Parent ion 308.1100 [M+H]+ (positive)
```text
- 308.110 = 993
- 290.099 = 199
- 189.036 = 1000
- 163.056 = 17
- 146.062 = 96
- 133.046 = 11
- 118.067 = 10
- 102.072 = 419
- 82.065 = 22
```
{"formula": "C16H15F2NO3", "fragments": "290.099 C16H14F2NO2+, 146.062 C6H9FNO2+, 102.072 C5H9FN+", "neutral_losses": "H2O (water) to 290.099", "smiles": "O=C(c1ccc(-c2ccccc2F)o1)N1CC(F)CC1CO", "instrument": "Bruker timsTOF Pro 2", "collision_energy": "20 eV", "ccs": "166.6"}
